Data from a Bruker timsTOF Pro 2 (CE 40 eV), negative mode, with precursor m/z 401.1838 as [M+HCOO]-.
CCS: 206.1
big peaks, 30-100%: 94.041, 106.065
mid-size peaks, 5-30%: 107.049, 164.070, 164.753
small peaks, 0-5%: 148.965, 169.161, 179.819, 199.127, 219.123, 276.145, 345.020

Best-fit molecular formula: C19H24N4O3
Identify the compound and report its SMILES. COC1CC(CNC(=O)COc2ccccc2C)N(c2ccncn2)C1
